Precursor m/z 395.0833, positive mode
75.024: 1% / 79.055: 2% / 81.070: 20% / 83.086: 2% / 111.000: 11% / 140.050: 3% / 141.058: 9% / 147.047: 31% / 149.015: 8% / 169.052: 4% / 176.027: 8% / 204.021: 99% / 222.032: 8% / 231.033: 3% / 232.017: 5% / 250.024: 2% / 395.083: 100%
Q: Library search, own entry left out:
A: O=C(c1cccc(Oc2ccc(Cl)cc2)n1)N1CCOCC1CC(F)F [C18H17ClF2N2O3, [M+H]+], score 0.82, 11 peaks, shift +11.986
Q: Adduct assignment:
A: [M+H]+
Q: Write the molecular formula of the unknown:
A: C18H19ClN2O4S
Q: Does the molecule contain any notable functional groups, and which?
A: amide, sulfone, benzene ring, pyridine, aryl chloride
Q: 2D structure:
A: O=C(NCC1CCS(=O)(=O)CC1)c1cccc(Oc2ccc(Cl)cc2)n1
Q: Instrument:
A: Bruker timsTOF Pro 2
Q: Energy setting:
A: stepped 20/40/60 eV
Q: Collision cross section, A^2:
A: 196.6
